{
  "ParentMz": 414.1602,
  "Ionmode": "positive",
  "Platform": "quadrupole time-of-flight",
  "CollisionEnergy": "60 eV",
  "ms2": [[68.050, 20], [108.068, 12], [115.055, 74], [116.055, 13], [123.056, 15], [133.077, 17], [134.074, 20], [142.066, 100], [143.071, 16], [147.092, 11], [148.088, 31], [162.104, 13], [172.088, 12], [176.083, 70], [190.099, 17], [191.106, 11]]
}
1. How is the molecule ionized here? [M+H]+
2. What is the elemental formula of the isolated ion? C20H24N5O3S+
3. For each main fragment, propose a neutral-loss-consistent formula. 176.083 C9H10N3O+, 148.088 C8H10N3+, 142.066 C10H8N+, 133.077 C8H9N2+, 68.050 C4H6N+
4. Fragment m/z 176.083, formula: C9H10N3O+
5. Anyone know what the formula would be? C20H23N5O3S
6. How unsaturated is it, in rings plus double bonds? 12
7. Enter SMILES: Cc1cnc2c(S(=O)(=O)N3CCCC(c4nn(C)cc4C(N)=O)C3)cccc2c1
